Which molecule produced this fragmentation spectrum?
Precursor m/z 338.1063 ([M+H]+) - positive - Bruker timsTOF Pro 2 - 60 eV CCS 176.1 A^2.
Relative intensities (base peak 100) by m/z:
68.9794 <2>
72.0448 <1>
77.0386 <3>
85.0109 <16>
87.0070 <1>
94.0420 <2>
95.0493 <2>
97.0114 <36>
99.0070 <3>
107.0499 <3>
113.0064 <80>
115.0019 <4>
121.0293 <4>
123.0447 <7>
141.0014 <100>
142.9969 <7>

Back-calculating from [M+H]+, 338.1063 - 1.0073 yields a neutral mass of 337.0990 Da.
Of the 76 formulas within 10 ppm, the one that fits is C16H19NO5S (+1.9 ppm, RDBE 8).
Diagnostic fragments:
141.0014 C6H5O2S+, loss of C10H15NO3
123.0447 C7H7O2+, loss of C9H13NO3S
113.0064 C5H5OS+, loss of C11H15NO4
97.0114 C5H5S+, loss of C11H15NO5
85.0109 C4H5S+, loss of C12H15NO5
The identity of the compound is COCc1ccc(C2COCCN2Cc2ccc(C(=O)O)s2)o1, formula C16H19NO5S.
